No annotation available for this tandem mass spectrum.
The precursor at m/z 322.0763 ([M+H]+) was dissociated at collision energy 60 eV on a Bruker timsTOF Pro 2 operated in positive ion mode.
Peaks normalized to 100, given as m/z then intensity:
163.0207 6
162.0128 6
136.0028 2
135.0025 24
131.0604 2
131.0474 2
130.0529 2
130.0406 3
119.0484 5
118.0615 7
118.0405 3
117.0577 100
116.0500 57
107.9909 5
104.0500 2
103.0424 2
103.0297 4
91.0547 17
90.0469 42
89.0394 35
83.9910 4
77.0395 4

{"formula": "C16H11N5OS", "smiles": "Cc1ccccc1-c1nnc(Sc2ccc3nccnc3n2)o1"}
